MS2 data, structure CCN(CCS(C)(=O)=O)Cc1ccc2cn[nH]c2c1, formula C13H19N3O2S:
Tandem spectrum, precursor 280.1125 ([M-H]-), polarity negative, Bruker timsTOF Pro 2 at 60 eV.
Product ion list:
63.9637 3 O2S-
77.9779 18 CH2O2S-
78.9868 4 CH3O2S-
93.0019 12 C2H5O2S-
130.0536 100 C8H6N2-
142.0401 10 C8H4N3-
143.0600 11 C9H7N2-
156.0558 2 C9H6N3-
172.0877 3 C10H10N3-
